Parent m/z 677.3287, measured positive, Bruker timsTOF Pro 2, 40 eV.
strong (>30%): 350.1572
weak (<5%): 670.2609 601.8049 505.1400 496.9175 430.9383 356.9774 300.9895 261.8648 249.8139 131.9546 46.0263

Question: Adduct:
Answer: [2M+Na]+
Question: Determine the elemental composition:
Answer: C17H21N5O2
Question: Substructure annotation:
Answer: amide, pyridine, morpholine, pyrazole
Question: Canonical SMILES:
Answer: O=C(Nc1ccc(N2CCOCC2)cn1)c1[nH]nc2c1CCCC2
